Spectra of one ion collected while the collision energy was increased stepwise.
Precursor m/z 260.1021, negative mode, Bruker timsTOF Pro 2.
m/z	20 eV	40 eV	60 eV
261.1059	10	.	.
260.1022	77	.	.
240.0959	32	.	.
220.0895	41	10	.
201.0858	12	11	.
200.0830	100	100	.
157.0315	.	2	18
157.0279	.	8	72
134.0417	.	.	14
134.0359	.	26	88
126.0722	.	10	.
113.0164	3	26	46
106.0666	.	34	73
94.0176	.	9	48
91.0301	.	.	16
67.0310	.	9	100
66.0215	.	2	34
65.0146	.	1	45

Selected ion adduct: [M-H]-. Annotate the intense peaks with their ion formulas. 240.0959 C11H12F2N3O-, 220.0895 C11H11FN3O-, 200.0830 C11H10N3O-, 134.0359 C6H4N3O-, 106.0666 C7H8N-, 94.0176 C4H2N2O-, 66.0215 C3H2N2-, 65.0146 C3HN2-. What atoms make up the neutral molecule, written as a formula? C11H14F3N3O. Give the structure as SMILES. O=C(c1cnc[nH]1)N1CCCC(CC(F)(F)F)C1.
